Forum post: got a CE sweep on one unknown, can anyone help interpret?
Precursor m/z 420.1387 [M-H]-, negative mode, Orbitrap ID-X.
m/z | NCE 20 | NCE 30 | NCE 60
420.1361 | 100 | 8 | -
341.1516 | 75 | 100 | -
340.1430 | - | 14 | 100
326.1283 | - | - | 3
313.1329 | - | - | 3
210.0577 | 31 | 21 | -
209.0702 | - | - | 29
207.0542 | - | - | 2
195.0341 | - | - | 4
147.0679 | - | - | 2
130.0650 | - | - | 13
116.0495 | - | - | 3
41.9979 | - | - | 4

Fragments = 341.1516 C22H19N3O-, 340.1430 C22H18N3O-, 209.0702 C13H9N2O-, 130.0650 C9H8N-
Formula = C23H23N3O3S
Smiles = CS(=O)(=O)N1CCCc2cc(C(=O)Nc3ccc(Cc4ccncc4)cc3)ccc21
